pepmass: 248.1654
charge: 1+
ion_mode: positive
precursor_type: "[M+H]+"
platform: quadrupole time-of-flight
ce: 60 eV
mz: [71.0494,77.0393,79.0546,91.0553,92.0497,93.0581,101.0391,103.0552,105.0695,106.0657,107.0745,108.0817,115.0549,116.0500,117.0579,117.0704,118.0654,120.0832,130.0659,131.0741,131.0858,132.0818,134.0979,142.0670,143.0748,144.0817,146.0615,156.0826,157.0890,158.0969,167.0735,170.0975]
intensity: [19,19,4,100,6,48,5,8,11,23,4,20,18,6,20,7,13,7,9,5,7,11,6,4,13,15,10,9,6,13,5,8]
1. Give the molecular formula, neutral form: C15H21NO2
2. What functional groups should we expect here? amide, benzene ring
3. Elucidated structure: Cc1cccc(C(C)C)c1NC(=O)C1CCCO1
